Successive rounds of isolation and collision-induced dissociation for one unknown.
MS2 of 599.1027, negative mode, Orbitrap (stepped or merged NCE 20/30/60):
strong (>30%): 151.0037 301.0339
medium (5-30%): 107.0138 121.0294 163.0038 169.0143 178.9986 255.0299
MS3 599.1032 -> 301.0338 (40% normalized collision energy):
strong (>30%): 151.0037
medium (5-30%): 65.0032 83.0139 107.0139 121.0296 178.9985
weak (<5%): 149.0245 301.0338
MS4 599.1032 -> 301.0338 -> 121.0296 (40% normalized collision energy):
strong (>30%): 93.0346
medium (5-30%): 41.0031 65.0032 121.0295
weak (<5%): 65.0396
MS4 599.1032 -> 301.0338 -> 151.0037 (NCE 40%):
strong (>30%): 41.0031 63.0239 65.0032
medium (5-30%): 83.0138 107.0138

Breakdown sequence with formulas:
C28H23O15- -(C13H14O8)-> C15H9O7- -(C8H4O5)-> C7H5O2-
C28H23O15- -(C13H14O8)-> C15H9O7- -(C8H6O3)-> C7H3O4-
{"adduct": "[M-H]-", "formula": "C28H24O15", "class": "Phenylpropanoids and polyketides > Flavonoids > Flavonoid glycosides", "smiles": "CC1OC(Oc2c(-c3ccc(O)c(O)c3)oc3cc(O)cc(O)c3c2=O)C(OC(=O)c2cc(O)c(O)c(O)c2)C(O)C1O", "name": "2''-O-Galloylquercitrin", "main_family": "Polygonaceae"}
